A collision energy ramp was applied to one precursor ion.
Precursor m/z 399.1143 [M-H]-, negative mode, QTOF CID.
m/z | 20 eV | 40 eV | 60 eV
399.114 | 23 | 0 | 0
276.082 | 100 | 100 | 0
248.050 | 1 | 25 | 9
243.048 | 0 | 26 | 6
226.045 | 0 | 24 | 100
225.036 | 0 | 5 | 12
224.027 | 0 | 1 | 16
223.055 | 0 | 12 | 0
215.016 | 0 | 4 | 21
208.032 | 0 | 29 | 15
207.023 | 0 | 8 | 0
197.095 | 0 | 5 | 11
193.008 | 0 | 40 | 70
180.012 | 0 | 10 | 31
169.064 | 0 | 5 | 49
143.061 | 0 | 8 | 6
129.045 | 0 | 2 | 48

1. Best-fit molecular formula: C19H20N4O4S
2. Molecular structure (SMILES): c1cc2ncnc(N3CCCC3C(=O)NCc3ccco3)c2cc1S(C)(=O)=O
